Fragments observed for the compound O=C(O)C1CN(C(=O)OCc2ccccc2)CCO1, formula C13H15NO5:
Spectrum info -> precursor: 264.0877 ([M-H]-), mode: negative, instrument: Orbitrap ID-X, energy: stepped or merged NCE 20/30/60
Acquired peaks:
264.0876/100
107.0498/54
43.0184/21
41.0028/10
